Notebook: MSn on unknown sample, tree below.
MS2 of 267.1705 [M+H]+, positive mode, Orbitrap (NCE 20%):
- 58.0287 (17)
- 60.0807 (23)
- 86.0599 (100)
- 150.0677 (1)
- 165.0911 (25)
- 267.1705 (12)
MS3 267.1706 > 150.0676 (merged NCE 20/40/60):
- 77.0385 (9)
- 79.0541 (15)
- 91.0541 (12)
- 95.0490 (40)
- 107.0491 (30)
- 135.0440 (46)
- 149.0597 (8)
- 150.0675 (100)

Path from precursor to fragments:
C14H23N2O3+ -(C5H13N2O)-> C9H10O2+
Q: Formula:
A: C14H22N2O3
Q: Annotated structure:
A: CCN(C)C(=O)NCCc1ccc(OC)c(OC)c1
